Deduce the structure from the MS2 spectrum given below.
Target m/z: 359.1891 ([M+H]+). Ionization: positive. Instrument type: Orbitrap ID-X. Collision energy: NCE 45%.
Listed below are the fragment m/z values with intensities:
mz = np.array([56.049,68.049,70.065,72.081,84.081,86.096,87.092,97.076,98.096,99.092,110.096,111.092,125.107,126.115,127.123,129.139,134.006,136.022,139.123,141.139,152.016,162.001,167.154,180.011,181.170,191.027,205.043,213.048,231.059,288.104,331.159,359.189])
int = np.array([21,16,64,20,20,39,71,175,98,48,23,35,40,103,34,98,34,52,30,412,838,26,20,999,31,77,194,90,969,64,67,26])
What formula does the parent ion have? C19H27N4OS+. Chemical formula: C19H26N4OS. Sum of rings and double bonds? 9. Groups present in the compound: amide; tertiary amine; pyridine; piperazine; pyrrolidine; thiophene. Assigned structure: CC(C)N1CCN(C2CCN(C(=O)c3nccc4ccsc34)C2)CC1.
